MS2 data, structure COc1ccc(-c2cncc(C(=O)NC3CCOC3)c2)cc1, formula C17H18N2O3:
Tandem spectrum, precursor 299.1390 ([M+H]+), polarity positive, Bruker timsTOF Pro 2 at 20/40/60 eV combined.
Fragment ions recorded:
strong (>30%): 299.139
medium (5-30%): 229.097 214.078 212.071 186.082 185.082 184.076 171.068 169.053 143.074 141.058
weak (<5%): 271.108
